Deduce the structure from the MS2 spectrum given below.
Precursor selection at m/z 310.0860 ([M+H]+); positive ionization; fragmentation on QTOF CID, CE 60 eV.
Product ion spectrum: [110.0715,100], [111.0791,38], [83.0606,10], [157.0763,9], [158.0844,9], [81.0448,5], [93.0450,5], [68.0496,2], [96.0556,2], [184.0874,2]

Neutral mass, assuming [M+H]+: 310.0860 - 1.0073 = 309.0787 Da.
formula_candidates=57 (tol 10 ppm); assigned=C13H15N3O4S; error=+1.3 ppm; rdbe=8
Interpretation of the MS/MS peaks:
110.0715 C5H8N3+, loss of C8H8O4S
93.0450 C5H5N2+, loss of C8H11NO4S
83.0606 C4H7N2+, loss of C9H9NO4S
81.0448 C4H5N2+, loss of C9H11NO4S
Fragmentation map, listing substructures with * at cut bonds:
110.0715 *Nc1cc(C)n(C)n1
93.0450 *c1cc(C)n(C)n1
Note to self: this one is c1(CC(=O)O)ccc(S(=O)(=O)Nc2cc(C)n(C)n2)cc1, C13H15N3O4S.
